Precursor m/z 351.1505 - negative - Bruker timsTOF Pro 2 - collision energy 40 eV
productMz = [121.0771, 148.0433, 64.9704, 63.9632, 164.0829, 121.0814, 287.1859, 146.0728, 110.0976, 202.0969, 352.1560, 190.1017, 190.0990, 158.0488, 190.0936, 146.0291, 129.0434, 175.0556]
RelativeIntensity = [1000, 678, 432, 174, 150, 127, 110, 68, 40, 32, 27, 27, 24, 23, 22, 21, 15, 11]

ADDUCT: [M-H]-
FORMULA: C16H24N4O3S
SMILES: CN(C)c1ccc(C(=O)N2CC(S(=O)(=O)NC3CCCC3)C2)cn1
